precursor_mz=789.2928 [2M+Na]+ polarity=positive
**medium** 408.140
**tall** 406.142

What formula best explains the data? C17H25N3O5S
Instrument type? Bruker timsTOF Pro 2
Energy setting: 20/40/60 eV combined
Collision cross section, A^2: 269.1
